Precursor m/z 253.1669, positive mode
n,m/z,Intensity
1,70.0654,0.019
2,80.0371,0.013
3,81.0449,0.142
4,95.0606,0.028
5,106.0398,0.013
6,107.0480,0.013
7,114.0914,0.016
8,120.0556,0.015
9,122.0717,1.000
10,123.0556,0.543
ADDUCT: [M+H]+
FORMULA: C12H20N4O2
SMILES: Cc1cc(C(=O)NCCN2CCOCC2)nn1C
INSTRUMENT: Bruker timsTOF Pro 2
COLLISION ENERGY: 60 eV
CCS: 159.7
